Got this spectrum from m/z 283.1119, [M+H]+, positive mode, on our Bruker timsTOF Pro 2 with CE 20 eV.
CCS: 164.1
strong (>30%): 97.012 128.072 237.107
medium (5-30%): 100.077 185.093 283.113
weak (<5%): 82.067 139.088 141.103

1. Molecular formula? C13H18N2O3S
2. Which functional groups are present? carboxylic acid, amide, tertiary amine, pyrrolidine, thiophene
3. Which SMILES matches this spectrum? CN(Cc1cccs1)C(=O)CN1CCCC1C(=O)O
